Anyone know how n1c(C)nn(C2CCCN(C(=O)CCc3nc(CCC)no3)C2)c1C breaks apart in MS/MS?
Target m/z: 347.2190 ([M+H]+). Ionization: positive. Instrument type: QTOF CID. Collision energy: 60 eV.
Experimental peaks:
84.081, 100.0 C5H10N+
85.076, 94.8 C4H9N2+
98.071, 32.9 C4H8N3+
138.092, 20.2 C8H12NO+
125.035, 13.1 C5H5N2O2+
111.056, 11.2 C5H7N2O+
86.060, 8.9 C4H8NO+
97.076, 8.5 C5H9N2+
139.089, 8.0
68.049, 5.8 C4H6N+
96.081, 3.6 C6H10N+
82.029, 2.4 C4H4NO+
82.065, 2.0 C5H8N+
CCS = 175.9
